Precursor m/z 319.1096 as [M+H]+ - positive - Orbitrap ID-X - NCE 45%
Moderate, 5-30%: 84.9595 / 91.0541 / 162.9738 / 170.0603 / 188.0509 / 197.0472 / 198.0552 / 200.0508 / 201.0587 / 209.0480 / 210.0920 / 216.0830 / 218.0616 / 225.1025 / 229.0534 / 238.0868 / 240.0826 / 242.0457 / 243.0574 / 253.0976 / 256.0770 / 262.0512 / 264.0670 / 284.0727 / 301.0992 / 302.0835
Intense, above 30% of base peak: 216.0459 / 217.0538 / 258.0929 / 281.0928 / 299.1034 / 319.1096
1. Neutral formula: C16H15FN2O4
2. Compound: Pazufloxacin
3. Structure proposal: CC1COc2c(C3(N)CC3)c(F)cc3c(=O)c(C(=O)O)cn1c23
